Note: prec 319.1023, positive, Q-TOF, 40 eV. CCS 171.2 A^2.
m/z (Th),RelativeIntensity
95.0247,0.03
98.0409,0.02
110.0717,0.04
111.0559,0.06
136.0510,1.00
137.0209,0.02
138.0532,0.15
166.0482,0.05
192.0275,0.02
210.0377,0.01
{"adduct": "[M+H]+", "candidate_formulas": "C13H17F2N2O3P (+1.7 ppm), C10H18F3N2O4P (-1.9 ppm), C12H13F3N4O3 (+3.3 ppm), C9H20ClFN4O3S (+6.8 ppm), C17H18O4S (+7.7 ppm); 63 CHNOPSFCl formulas within 10 ppm", "formula": "C12H13F3N4O3", "precursor_ion": "C12H14F3N4O3+", "fragments": "166.0482 C6H7F3NO+, 138.0532 C5H7F3N+, 136.0510 C6H6N3O+, 110.0717 C5H8N3+", "groups": "carboxylic acid, urea, pyrrolidine, pyrimidine, trifluoromethyl", "smiles": "Cc1nccc(NC(=O)N2CC(C(=O)O)C(C(F)(F)F)C2)n1"}
